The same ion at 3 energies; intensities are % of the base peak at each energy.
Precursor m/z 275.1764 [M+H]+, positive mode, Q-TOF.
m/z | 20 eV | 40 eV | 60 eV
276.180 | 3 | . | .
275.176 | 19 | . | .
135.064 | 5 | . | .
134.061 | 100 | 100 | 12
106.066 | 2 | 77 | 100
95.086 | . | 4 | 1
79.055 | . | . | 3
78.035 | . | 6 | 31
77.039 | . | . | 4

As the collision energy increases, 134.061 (C8H8NO+) gives way to 106.066 (C7H8N+) as the dominant ion.
1. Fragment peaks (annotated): 134.061 C8H8NO+; 106.066 C7H8N+; 78.035 C5H4N+
2. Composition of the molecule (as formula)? C16H22N2O2
3. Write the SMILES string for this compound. O=C(CCc1ccccn1)NCC12CCCC1OCC2
